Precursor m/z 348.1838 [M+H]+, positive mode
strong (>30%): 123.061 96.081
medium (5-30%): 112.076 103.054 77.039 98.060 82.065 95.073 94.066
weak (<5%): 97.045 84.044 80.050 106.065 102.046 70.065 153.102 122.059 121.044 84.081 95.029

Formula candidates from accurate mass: C17H22FN5O2 (+2.2 ppm), C17H25N5OS (-4.2 ppm), C12H20F3N9 (-8.2 ppm); 40 CHNOPSFCl formulas within 10 ppm
Formula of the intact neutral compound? C17H22FN5O2
Fragment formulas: 123.061 C8H8F+; 112.076 C6H10NO+; 103.054 C8H7+; 96.081 C6H10N+; 77.039 C6H5+
Which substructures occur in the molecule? amide, alcohol, tertiary amine, benzene ring, pyrrolidine, aryl fluoride
What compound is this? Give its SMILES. C1N(CC(=O)NCc2ccc(C)c(F)c2)CCC1(O)Cn1ccnn1
Instrument: Bruker timsTOF Pro 2
Energy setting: 60 eV
CCS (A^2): 188.7
